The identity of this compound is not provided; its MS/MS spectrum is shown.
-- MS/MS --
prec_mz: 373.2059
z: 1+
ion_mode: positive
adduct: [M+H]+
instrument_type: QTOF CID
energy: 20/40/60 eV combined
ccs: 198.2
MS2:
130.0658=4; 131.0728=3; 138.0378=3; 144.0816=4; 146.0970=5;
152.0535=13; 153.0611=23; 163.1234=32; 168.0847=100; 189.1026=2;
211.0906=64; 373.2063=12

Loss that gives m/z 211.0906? C10H14N2
From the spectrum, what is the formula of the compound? C20H28N4OS
Ring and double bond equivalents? 9
Which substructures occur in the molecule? urea, pyridine, piperidine, thiazole
Annotated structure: CC(NC(=O)N1CCC(c2ccncc2)CC1)c1nc(C(C)(C)C)cs1
